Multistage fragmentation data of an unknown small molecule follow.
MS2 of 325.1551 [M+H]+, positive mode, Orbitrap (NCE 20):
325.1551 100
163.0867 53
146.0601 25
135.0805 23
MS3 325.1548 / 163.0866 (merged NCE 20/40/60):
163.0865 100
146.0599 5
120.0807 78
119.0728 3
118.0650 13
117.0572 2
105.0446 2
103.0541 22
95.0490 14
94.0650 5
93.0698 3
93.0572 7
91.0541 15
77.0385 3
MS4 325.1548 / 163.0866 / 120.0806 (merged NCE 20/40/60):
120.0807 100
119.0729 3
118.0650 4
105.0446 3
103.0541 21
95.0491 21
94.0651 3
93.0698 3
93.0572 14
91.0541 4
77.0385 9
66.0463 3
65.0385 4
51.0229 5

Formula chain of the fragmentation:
C19H21N2O3+, minus C10H10O2 gives C9H11N2O+, minus CHNO gives C8H10N+
formula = C19H20N2O3
smiles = c1(C)ccc(CC(=O)Nc2cccc3c2CCNC3=O)cc1OC
name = 2-(3-methoxy-4-methylphenyl)-N-(1-oxo-1,2,3,4-tetrahydroisoquinolin-5-yl)acetamide
